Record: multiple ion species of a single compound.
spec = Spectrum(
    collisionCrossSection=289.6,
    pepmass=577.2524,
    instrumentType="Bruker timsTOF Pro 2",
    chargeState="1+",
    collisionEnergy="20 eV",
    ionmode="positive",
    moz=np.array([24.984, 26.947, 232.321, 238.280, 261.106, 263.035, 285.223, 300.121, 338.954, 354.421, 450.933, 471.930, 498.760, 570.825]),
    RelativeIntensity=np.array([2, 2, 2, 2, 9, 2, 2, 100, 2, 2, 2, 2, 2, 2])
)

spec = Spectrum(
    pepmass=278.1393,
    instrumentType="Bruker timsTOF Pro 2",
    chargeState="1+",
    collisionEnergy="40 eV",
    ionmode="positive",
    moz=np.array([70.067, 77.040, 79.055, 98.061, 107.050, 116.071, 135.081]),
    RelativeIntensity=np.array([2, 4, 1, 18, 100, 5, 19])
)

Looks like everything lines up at 277.1316 from 577.2524 as [2M+Na]+; 277.1320 from 278.1393 as [M+H]+ neutral.
What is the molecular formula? C15H19NO4
Key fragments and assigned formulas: from the [2M+Na]+ precursor, 300.121 C15H19NNaO4+
Output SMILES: CCOc1ccc(CC(=O)N2CCC(C(=O)O)C2)cc1
